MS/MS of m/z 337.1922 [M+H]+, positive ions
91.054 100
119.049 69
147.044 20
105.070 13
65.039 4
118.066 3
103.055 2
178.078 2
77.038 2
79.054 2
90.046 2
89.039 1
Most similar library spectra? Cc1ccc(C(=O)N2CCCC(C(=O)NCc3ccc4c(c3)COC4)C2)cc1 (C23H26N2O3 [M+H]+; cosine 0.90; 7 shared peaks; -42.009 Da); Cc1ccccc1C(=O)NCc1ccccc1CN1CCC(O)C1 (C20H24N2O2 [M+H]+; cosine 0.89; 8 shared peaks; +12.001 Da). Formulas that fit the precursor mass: C12H26FN6O2P (+3.1 ppm), C21H24N2O2 (+3.4 ppm), C26H24 (-8.6 ppm), C11H28N8S2 (-8.7 ppm); 30 CHNOPSFCl formulas within 10 ppm. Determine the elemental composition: C21H24N2O2. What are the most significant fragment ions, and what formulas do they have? 147.044 C9H7O2+, 119.049 C8H7O+, 91.054 C7H7+. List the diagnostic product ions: 91.054 = benzyl/tropylium, 77.038 = phenyl. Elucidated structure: O=C(NCc1ccccc1CN1CCCC1)c1ccc2c(c1)COC2. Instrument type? Bruker timsTOF Pro 2. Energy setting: 60 eV. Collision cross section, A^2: 185.8.
